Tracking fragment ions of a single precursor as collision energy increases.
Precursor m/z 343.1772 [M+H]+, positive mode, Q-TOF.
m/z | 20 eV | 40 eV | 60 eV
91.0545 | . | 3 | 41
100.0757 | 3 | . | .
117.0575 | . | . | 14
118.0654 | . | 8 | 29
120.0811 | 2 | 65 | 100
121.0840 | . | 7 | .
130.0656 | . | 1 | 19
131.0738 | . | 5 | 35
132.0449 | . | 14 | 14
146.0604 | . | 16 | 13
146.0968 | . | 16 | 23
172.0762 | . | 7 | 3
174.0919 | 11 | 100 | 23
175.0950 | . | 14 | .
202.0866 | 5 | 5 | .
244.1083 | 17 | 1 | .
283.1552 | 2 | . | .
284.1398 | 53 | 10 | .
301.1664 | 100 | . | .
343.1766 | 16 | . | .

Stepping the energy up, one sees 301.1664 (C16H21N4O2+) lose its lead to 120.0811 (C8H10N+).
{"fragments": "301.1664 C16H21N4O2+, 284.1398 C16H18N3O2+, 244.1083 C13H14N3O2+, 174.0919 C11H12NO+, 146.0968 C10H12N+, 146.0604 C9H8NO+, 132.0449 C8H6NO+, 131.0738 C9H9N+", "formula": "C18H22N4O3", "smiles": "CC(=O)NC(C)(C)c1noc(C2CC(=O)N(c3ccc(C)cc3)C2)n1", "name": "N-(2-{5-[1-(4-methylphenyl)-5-oxopyrrolidin-3-yl]-1,2,4-oxadiazol-3-yl}propan-2-yl)acetamide"}
